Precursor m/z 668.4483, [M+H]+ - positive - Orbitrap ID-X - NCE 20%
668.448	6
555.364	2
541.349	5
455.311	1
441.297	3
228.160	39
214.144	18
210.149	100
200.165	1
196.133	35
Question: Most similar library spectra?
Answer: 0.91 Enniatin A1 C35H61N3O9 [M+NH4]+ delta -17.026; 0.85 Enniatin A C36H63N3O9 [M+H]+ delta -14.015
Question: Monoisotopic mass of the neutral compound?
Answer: 667.4408
Question: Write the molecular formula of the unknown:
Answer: C35H61N3O9
Question: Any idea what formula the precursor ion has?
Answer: C35H62N3O9+
Question: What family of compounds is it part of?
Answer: Peptidomimetics / Depsipeptides
Question: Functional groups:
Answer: lactone, lactam
Question: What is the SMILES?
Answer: CCC(C)C1C(=O)OC(C(C)C)C(=O)N(C)C(C(C)C)C(=O)OC(C(C)C)C(=O)N(C)C(C(C)C)C(=O)OC(CC(C)C)C(=O)N1C
